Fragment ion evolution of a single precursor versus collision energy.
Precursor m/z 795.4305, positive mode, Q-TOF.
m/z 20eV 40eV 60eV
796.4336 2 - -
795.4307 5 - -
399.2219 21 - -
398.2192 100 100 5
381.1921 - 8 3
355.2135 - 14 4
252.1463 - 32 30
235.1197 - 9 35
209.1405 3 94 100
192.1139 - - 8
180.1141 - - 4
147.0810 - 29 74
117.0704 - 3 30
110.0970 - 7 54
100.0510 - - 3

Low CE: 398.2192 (C21H28N5O3+) most intense. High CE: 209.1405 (C10H17N4O+) most intense.
ADDUCT	[2M+H]+
FRAGMENTS	398.2192 C21H28N5O3+, 252.1463 C11H18N5O2+, 235.1197 C11H15N4O2+, 209.1405 C10H17N4O+, 147.0810 C10H11O+, 117.0704 C9H9+, 110.0970 C7H12N+
FORMULA	C21H27N5O3
SMILES	Cn1c(C2C(C3CC3)CCN2C(=O)NCc2ccc3c(c2)COCC3)n[nH]c1=O
